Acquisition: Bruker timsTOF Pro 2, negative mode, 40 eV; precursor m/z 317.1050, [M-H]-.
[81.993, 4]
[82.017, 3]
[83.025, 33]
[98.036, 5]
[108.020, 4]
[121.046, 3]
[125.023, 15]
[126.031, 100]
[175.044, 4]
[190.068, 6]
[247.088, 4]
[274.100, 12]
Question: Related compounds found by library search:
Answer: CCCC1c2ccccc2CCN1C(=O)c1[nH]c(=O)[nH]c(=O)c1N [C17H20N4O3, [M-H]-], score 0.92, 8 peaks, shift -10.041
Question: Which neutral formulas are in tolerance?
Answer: C15H15FN4O3 (-1.7 ppm), C10H24ClN2O5P (+3.6 ppm), C13H14F4N4O (+6.0 ppm), C17H18O6 (+6.1 ppm); 59 CHNOPSFCl formulas within 10 ppm
Question: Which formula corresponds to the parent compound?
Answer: C15H15FN4O3
Question: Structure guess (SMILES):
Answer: CC1c2ccc(F)cc2CCN1C(=O)c1[nH]c(=O)[nH]c(=O)c1N
